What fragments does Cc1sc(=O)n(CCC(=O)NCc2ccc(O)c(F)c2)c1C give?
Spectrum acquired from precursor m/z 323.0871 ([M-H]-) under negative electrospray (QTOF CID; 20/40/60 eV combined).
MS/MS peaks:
M/Z  Abund %
102.0381  23
113.0355  7
115.0221  3
128.0177  39
156.0488  25
199.0546  100
Ion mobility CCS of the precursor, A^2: 168.8
